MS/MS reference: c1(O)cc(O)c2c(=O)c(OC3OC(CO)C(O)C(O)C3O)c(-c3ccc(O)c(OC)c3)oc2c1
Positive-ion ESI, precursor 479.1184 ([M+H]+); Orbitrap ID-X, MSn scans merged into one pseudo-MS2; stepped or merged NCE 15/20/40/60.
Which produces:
strong (>30%): 317.065 [C16H13O7+]
medium (5-30%): 69.033 [C4H5O+] 85.028 [C4H5O2+] 92.026 [C6H4O+] 153.018 [C7H5O4+] 217.050 229.050 245.044 274.047 [C14H10O6+] 285.039 [C15H9O6+] 302.042 [C15H10O7+]
weak (<5%): 93.033 [C6H5O+] 97.028 [C5H5O2+] 145.049 [C6H9O4+] 228.042
